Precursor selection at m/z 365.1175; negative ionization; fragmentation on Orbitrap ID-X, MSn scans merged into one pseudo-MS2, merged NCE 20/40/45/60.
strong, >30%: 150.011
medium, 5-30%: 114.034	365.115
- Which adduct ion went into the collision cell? [M-H]-
- What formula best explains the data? C20H19ClN4O
- Fragment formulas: 114.034 C8H4N-
- Give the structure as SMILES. CCCn1cnc2cc(CNC(=O)c3cc4cc(Cl)ccc4[nH]3)ccc21
- Compound: 5-CHLORO-N-[(1-PROPYL-1H-1,3-BENZODIAZOL-5-YL)METHYL]-1H-INDOLE-2-CARBOXAMIDE
